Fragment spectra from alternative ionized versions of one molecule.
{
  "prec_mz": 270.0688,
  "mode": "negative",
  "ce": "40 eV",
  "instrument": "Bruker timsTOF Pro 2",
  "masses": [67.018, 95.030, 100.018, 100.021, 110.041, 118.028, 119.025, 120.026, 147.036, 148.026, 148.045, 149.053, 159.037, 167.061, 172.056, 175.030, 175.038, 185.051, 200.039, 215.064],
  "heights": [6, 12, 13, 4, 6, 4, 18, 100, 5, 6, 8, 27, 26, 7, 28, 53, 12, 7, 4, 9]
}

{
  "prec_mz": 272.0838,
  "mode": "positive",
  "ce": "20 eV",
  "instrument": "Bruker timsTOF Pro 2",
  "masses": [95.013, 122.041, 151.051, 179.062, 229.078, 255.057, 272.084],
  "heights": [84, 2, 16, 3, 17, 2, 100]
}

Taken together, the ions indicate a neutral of 271.0761 from 270.0688 as [M-H]-, 271.0765 from 272.0838 as [M+H]+.
Based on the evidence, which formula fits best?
C14H10FN3O2
Can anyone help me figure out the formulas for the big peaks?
from the [M-H]- precursor, 175.038 C8H5N3O2-, 159.037 C9H4FN2-, 95.030 C6H4F-, 67.018 C4H3O-
Structure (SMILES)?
O=C(Nc1cnn(-c2ccccc2F)c1)c1ccoc1
Identity:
N-[1-(2-fluorophenyl)-1H-pyrazol-4-yl]furan-3-carboxamide
